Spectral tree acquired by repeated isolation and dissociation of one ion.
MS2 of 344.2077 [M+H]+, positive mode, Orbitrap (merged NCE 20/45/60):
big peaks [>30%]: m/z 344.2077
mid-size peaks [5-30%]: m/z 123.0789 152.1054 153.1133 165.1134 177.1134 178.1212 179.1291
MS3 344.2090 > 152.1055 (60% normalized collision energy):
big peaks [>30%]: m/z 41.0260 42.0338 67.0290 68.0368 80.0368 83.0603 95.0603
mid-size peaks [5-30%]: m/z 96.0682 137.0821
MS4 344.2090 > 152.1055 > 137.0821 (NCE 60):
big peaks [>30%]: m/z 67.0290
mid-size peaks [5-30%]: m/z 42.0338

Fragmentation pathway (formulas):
C18H26N5O2+ -(C11H14NO2)-> C7H12N4+ -(CH3)-> C6H9N4+
Question: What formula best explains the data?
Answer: C18H25N5O2
Question: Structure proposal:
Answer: Cc1nc(NCCNC(=O)C(C)Oc2ccccc2)cc(N(C)C)n1
